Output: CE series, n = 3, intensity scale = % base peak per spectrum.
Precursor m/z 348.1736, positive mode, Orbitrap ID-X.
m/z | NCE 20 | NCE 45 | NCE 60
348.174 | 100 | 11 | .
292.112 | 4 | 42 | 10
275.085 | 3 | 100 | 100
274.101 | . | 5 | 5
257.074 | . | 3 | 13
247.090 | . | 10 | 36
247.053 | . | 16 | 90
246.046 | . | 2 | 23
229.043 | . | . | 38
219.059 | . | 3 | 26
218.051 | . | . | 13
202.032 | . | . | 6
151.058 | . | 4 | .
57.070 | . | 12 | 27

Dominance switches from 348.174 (C18H26N3O2S+) to 275.085 (C14H15N2O2S+) across the collision energy range.
adduct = [M+H]+
fragments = 292.112 C14H18N3O2S+; 275.085 C14H15N2O2S+; 257.074 C14H13N2OS+; 247.090 C13H15N2OS+; 247.053 C12H11N2O2S+; 246.046 C12H10N2O2S+; 229.043 C12H9N2OS+; 219.059 C11H11N2OS+
formula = C18H25N3O2S
smiles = CCOc1ccc2nc(N3CCC(C(=O)NC(C)(C)C)C3)sc2c1
name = N-tert-butyl-1-(6-ethoxy-1,3-benzothiazol-2-yl)pyrrolidine-3-carboxamide
